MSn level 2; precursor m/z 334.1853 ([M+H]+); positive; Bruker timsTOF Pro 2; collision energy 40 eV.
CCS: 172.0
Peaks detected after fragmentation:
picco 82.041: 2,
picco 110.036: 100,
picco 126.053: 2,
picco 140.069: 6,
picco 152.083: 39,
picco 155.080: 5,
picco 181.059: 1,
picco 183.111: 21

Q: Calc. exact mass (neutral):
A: 333.1776
Q: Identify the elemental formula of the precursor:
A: C14H23F3N5O+
Q: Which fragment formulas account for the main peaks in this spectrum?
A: 183.111 C7H14F3N2+, 155.080 C5H10F3N2+, 152.083 C7H10N3O+, 140.069 C5H9F3N+, 110.036 C4H4N3O+
Q: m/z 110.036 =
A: C4H4N3O+
Q: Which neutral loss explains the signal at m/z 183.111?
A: C7H9N3O
Q: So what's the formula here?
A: C14H22F3N5O
Q: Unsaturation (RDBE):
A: 5
Q: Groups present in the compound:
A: tertiary amine; urea; pyrazole; trifluoromethyl
Q: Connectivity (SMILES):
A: CC(C)n1ccc(NC(=O)N2CCCN(CC(F)(F)F)CC2)n1
Q: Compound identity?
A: N-[1-(propan-2-yl)-1H-pyrazol-3-yl]-4-(2,2,2-trifluoroethyl)-1,4-diazepane-1-carboxamide
